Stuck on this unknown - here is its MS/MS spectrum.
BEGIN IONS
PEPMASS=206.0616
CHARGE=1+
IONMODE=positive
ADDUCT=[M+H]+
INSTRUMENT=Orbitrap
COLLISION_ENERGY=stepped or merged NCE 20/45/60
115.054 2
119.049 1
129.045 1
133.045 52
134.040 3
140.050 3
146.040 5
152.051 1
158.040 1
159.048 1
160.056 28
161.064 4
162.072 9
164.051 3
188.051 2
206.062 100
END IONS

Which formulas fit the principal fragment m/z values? 162.072 C10H9FN+; 161.064 C10H8FN+; 160.056 C10H7FN+; 146.040 C9H5FN+
In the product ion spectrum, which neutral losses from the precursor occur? CO2 (carbon dioxide) to 162.072, CH2O2 (formic acid (or H2O + CO)) to 160.056
What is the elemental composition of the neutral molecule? C11H8FNO2
Name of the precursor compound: 7-fluoro-2-methylquinoline-3-carboxylic acid
Can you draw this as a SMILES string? Cc1nc2cc(F)ccc2cc1C(=O)O
